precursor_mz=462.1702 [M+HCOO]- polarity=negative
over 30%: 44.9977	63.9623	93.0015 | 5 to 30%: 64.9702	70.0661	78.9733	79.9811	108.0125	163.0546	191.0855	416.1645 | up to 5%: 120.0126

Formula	C21H27N3O4S
Fragments	416.1645 C21H26N3O4S-, 191.0855 C7H15N2O2S-, 163.0546 C5H11N2O2S-, 108.0125 C2H6NO2S-, 93.0015 C2H5O2S-, 70.0661 C4H8N-, 64.9702 HO2S-, 63.9623 O2S-
Smiles	N(Cc1cccc(Oc2ccccc2)c1)C(=O)NC1CCN(S(=O)(=O)CC)CC1
Instrument	Orbitrap ID-X, MSn scans merged into one pseudo-MS2
Collision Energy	stepped or merged NCE 20/30/40/60
